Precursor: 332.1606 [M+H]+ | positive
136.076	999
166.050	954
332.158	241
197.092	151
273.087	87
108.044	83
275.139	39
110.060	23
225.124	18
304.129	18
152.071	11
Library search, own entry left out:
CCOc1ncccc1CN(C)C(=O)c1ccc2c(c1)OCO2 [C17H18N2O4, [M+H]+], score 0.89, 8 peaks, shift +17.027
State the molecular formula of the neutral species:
C17H21N3O4
Detected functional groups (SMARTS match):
amide; methoxy; pyridine
SMILES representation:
CCOc1ncccc1CN(C)C(=O)c1ccc(OC)nc1OC
Which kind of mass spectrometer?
Orbitrap ID-X
Energy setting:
NCE 20
